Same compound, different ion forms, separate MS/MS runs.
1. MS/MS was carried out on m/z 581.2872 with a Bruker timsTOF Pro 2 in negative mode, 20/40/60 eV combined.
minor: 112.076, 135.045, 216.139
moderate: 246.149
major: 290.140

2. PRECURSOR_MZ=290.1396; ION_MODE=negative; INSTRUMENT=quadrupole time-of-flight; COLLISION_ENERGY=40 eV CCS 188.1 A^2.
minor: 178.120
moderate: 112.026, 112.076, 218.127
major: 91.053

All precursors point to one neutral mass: 291.1472 from 581.2872 as [2M-H]-, 291.1469 from 290.1396 as [M-H]-.
1. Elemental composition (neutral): C16H21NO4
2. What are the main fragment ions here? from the [2M-H]- precursor, 290.140 C16H20NO4-; 246.149 C15H20NO2-
3. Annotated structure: C1CC(CC(=O)NCCc2ccc(C(=O)O)cc2)CCO1
